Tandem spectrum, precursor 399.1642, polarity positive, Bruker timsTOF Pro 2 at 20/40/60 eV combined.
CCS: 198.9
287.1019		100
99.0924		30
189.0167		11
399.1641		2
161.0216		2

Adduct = [M+H]+
Formula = C18H21F3N4O3
Rdbe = 9
Smiles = CC(C)c1noc(CN2CCN(C(=O)c3ccc(C(F)(F)F)cc3O)CC2)n1
